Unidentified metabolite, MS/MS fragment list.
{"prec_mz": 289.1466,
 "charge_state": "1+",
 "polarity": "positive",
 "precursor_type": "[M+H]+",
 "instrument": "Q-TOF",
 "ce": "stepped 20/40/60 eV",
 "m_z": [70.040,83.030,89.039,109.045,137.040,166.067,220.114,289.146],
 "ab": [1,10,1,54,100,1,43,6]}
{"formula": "C15H17FN4O", "name": "1-(3-fluoro-4-methylbenzoyl)-4-(1H-1,2,4-triazol-1-yl)piperidine", "smiles": "Cc1ccc(C(=O)N2CCC(n3cncn3)CC2)cc1F"}
